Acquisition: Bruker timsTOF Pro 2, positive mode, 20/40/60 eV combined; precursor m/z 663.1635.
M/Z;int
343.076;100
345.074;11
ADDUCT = [2M+Na]+
FORMULA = C12H20N2O4S2
